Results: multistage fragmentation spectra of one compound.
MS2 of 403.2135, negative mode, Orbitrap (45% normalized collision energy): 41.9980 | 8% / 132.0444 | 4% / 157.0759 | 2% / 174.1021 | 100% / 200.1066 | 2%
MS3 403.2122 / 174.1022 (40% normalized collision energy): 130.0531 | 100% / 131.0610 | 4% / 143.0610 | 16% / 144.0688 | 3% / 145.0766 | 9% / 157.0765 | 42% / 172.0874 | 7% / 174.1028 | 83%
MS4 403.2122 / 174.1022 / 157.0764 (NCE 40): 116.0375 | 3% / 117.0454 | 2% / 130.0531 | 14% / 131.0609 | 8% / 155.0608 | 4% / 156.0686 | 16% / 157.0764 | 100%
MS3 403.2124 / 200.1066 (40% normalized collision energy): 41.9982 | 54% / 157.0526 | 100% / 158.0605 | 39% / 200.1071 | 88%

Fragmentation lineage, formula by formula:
C24H27N4O2-, minus C13H15O2 gives C11H12N4-
ADDUCT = [M-H]-
FORMULA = C24H28N4O2
SMILES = CC(C)CC(C(=O)NCCCc1nc2ccccc2[nH]1)N1Cc2ccccc2C1=O
